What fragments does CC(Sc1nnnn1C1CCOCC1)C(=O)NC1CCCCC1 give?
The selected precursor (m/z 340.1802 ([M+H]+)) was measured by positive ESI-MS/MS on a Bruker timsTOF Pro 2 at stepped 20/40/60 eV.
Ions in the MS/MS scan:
tall, >30%: 186.0959 [C9H16NOS+]; 241.0765 [C9H13N4O2S+]; 340.1811 [C15H26N5O2S+]. medium, 5-30%: 104.0173 [C3H6NOS+]; 157.0188 [C4H5N4OS+]; 158.1011 [C8H16NS+]; 213.0821 [C8H13N4OS+]; 256.1241 [C10H18N5OS+].
Ion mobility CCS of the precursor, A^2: 185.7
